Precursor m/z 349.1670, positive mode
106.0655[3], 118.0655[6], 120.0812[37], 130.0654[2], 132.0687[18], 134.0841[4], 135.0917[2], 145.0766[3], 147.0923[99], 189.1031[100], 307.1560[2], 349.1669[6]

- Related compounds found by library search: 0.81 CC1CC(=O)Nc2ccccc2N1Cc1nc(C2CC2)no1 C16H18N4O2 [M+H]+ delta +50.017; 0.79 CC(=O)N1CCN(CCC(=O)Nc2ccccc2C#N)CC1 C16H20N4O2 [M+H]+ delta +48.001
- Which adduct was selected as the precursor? [M+H]+
- Neutral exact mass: 348.1586
- Based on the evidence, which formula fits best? C20H20N4O2
- Precursor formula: C20H21N4O2+
- Which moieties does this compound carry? amide, aniline nitrogen, benzene ring
- Structure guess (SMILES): CC(=O)N1CCc2cccc(NCc3nc(-c4cccc(C)c4)no3)c21
- Instrument: Bruker timsTOF Pro 2
- CE: stepped 20/40/60 eV
- CCS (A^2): 182.2
